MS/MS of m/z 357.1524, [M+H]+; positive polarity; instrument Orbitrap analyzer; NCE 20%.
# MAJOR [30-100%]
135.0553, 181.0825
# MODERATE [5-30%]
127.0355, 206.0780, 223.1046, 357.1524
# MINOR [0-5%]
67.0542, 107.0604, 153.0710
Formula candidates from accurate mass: C14H24N6OS2 (-0.5 ppm), C19H18F2N4O (+0.7 ppm), C13H28N2O5S2 (+3.3 ppm); 36 CHNOPSFCl formulas within 5 ppm
Predicted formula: C19H18F2N4O
Index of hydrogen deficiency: 12
Report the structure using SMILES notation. Fc1ccc(C2(c3noc(CCc4cnccn4)n3)CCCC2)c(F)c1
